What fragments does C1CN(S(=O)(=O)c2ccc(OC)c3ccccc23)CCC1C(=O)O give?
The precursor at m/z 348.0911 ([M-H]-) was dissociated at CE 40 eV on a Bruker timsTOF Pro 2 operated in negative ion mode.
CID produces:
63.9625 6 O2S-
64.9704 11 HO2S-
77.9655 15 NO2S-
142.0425 94 C10H6O-
146.0273 3 C5H8NO2S-
148.0431 16 C5H10NO2S-
156.0575 4 C11H8O-
157.0659 100 C11H9O-
158.0375 74
170.0606 64
206.0050 72
221.0263 68 C11H9O3S-
225.1157 3
234.0236 86 C11H8NO3S-
236.0386 19 C11H10NO3S-
304.1016 20 C16H18NO3S-
